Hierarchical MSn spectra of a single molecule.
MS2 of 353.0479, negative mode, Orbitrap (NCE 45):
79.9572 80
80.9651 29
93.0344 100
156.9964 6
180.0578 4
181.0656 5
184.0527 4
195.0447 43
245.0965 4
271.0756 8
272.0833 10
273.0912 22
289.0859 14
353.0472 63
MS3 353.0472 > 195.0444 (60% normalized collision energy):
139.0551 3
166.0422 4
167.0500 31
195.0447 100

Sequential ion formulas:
C19H13O5S- -(C6H6O3S)-> C13H7O2-
- Which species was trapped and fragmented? [M-H]-
- Composition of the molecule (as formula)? C19H14O5S
- What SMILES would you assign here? c1ccc(C(=C2C=CC(=O)C=C2)c2ccc(O)cc2)c(S(=O)(=O)O)c1
